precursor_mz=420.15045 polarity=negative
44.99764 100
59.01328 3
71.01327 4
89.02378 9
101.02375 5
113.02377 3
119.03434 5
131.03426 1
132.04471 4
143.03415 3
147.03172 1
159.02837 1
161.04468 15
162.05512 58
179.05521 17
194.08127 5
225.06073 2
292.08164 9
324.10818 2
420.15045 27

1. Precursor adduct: [M+HCOO]-
2. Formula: C16H25NO9
3. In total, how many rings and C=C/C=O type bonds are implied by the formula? 5
4. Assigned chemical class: Organic oxygen compounds / Organooxygen compounds
5. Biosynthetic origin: Amino acids and Peptides; Amino acid glycosides
6. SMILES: OC1C(O)C(CO)OC(OC2CC(OC)C(OC)C(O)C2=CC#N)C1O
7. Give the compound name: Simmondsin
8. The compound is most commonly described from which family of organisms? Simmondsiaceae
9. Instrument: Orbitrap ID-X
10. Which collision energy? NCE 15
